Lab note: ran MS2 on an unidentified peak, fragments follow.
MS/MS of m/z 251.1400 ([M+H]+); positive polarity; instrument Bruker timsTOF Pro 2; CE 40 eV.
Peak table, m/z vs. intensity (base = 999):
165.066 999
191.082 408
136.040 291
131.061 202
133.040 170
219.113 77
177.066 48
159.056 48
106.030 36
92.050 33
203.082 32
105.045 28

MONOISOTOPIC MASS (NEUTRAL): 250.1317. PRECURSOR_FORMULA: C13H19N2O3+. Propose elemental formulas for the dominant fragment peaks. 191.082 C10H11N2O2+; 165.066 C8H9N2O2+; 136.040 C7H6NO2+; 133.040 C7H5N2O+; 131.061 C8H7N2+. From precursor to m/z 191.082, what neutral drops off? C3H8O. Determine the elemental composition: C13H18N2O3. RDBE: 6. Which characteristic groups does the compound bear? ester; methoxy; aniline nitrogen; pyridine; piperidine. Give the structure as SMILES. COC(=O)c1ccc(N2CCC(OC)CC2)nc1.
